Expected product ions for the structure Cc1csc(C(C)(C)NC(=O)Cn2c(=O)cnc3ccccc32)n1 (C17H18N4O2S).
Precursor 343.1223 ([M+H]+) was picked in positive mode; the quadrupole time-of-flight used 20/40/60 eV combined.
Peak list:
strong (>30%): 140.0535 [C7H10NS+]
medium (5-30%): 131.0611 [C8H7N2+] 187.0506 [C10H7N2O2+] 343.1226 [C17H19N4O2S+]
weak (<5%): 100.0222 [C4H6NS+] 159.0559 [C9H7N2O+]
